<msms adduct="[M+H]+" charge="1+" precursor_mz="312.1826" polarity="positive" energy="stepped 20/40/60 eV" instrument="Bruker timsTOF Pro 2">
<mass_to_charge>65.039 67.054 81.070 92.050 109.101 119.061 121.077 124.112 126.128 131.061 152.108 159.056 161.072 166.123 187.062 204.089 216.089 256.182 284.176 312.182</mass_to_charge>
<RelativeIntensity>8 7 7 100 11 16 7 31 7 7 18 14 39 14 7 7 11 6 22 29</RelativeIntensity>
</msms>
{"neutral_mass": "311.1746", "formula": "C17H21N5O", "precursor_ion": "C17H22N5O+", "groups": "amide, pyridine, pyrrolidine", "smiles": "O=C(c1cn(Cc2cccnc2)nn1)N1CCC2CCCCC21", "name": "1-{1-[(pyridin-3-yl)methyl]-1H-1,2,3-triazole-4-carbonyl}-octahydro-1H-indole"}
